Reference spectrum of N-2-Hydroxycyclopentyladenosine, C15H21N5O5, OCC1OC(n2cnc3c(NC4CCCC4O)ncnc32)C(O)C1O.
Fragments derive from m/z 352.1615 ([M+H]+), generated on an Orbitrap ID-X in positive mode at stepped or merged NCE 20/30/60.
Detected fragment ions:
67.054 [6] C5H7+
136.062 [39] C5H6N5+
202.109 [52] C10H12N5+
220.119 [100] C10H14N5O+
352.161 [19] C15H22N5O5+
